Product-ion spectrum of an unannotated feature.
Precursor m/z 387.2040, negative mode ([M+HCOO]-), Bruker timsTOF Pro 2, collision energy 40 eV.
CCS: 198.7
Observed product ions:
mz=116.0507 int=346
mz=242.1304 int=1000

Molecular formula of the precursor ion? C20H27N4O4-. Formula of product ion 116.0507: C8H6N-. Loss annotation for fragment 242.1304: C6H11NO3. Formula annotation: C19H26N4O2. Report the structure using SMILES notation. CC(C)(C)NC(=O)N1CCC(NC(=O)c2cccc(CC#N)c2)CC1.
